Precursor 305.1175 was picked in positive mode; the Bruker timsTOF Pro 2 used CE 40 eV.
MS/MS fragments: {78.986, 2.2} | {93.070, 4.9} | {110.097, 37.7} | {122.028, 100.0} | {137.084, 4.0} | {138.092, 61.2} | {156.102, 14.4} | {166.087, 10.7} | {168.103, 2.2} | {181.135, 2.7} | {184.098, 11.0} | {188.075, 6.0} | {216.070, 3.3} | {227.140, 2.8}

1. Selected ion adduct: [M+H]+
2. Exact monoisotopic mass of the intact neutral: 304.1093
3. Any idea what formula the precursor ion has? C12H21N2O5S+
4. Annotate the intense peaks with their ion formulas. 184.098 C9H14NO3+, 156.102 C8H14NO2+, 138.092 C8H12NO+, 122.028 C3H8NO2S+, 110.097 C7H12N+
5. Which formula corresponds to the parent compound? C12H20N2O5S
6. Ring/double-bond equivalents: 4
7. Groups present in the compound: carboxylic acid; amide; sulfonamide; pyrrolidine
8. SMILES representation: CN(CC(=O)N1CC2CCCC2(C(=O)O)C1)S(C)(=O)=O
9. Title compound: (3aS,6aR)-2-[2-(N-methylmethanesulfonamido)acetyl]-octahydrocyclopenta[c]pyrrole-3a-carboxylic acid
